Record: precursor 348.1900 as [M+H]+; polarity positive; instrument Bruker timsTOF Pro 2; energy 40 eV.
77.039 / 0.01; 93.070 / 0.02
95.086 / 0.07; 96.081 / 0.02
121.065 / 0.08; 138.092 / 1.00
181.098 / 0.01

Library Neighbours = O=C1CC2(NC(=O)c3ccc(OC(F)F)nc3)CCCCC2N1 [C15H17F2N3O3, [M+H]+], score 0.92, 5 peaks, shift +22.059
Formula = C16H24F3N3O2
Fragments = 138.092 C8H12NO+, 121.065 C8H9O+, 95.086 C7H11+
Smiles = N1C(=O)CC2(NC(=O)NC(C3CCCC3)C(F)(F)F)CCCCC12
Name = rac-3-[(3aR,7aS)-2-oxo-octahydro-1H-indol-3a-yl]-1-(1-cyclopentyl-2,2,2-trifluoroethyl)urea
